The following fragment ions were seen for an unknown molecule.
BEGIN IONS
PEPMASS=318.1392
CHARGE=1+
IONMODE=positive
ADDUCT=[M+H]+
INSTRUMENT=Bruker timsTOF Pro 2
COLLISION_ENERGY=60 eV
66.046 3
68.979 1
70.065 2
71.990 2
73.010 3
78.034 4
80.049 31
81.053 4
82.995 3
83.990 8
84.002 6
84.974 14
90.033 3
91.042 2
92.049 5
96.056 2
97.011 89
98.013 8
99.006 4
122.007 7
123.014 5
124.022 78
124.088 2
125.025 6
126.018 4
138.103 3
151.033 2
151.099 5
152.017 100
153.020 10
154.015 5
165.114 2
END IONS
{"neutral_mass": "317.1310", "precursor_ion": "C15H20N5OS+", "fragments": "152.017 C7H6NOS+; 124.022 C6H6NS+; 83.990 C3H2NS+", "formula": "C15H19N5OS", "rdbe": "9", "groups": "amide; thiazole", "smiles": "CC(C)c1nnc2n1CCN(C(=O)c1csc(C3CC3)n1)C2"}
